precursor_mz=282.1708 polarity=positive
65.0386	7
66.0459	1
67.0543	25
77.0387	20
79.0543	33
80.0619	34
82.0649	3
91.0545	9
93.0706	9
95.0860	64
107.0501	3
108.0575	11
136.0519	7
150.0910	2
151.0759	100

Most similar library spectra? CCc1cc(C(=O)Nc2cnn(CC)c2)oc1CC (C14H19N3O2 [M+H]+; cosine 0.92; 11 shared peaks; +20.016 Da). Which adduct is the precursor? [M+H]+. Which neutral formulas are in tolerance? C16H19N5 (-1.9 ppm), C15H23NO4 (+2.9 ppm), C13H20FN5O (-5.9 ppm), C16H24FNS (+7.7 ppm), C10H21F2N5O2 (-10.0 ppm); 14 CHNOPSFCl formulas within 10 ppm. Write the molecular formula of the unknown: C15H23NO4. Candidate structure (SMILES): CCc1cc(C(=O)N2CC(OC)CC2CO)oc1CC. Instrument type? Bruker timsTOF Pro 2. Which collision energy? 60 eV. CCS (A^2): 167.3.
